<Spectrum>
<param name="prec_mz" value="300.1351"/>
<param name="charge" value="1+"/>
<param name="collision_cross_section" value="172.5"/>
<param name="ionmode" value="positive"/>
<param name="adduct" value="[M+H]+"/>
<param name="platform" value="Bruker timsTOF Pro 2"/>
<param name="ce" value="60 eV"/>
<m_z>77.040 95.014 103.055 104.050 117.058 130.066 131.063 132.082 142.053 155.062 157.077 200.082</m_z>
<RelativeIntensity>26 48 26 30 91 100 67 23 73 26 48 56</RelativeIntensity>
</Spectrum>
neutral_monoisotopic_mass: 299.1270. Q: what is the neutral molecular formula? C16H17N3O3. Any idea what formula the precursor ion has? C16H18N3O3+. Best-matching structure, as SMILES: COC(=O)C1(C(=O)Nc2cc(C)n(-c3ccccc3)n2)CC1.
